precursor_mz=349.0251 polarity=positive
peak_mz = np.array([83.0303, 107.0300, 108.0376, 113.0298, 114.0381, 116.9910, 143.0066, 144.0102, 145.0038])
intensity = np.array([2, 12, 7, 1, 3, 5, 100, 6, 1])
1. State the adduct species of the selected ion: [M+H]+
2. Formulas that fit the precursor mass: C15H9ClF4O3 (+0.5 ppm), C13H14ClFN2O2S2 (+2.6 ppm), C11H16ClF2O4PS (+4.2 ppm), C10H9F5N2O4S (-7.2 ppm); 140 CHNOPSFCl formulas within 10 ppm
3. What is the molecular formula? C13H14ClFN2O2S2
4. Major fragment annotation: 143.0066 C7H5ClF+; 108.0376 C7H5F+; 107.0300 C7H4F+
5. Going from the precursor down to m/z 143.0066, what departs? C6H10N2O2S2
6. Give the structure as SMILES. S(=O)(=O)(Cc1cc(Cl)ccc1F)NCCc1ncc(C)s1
7. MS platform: Bruker timsTOF Pro 2
8. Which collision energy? 60 eV
9. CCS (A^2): 174.0
